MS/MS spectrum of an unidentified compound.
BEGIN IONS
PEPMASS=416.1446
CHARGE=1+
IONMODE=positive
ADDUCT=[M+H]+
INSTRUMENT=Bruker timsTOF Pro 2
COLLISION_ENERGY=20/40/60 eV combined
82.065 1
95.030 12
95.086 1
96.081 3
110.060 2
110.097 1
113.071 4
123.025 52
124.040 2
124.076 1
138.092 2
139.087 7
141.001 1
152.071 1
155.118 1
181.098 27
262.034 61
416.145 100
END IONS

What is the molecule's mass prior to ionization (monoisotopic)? 415.1366. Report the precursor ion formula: C21H23FN3O3S+. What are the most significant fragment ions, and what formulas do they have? 262.034 C13H9FNO2S+; 123.025 C7H4FO+; 96.081 C6H10N+; 95.030 C6H4F+. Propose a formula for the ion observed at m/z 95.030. C6H4F+. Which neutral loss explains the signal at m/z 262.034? C8H14N2O. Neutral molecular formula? C21H22FN3O3S. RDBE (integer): 12. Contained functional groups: amide, lactam, benzene ring, piperidine, thiophene, aryl fluoride. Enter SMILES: Cc1cc(NC(=O)c2cccc(F)c2)sc1C(=O)N1CCC2(CC1)CNC(=O)C2.
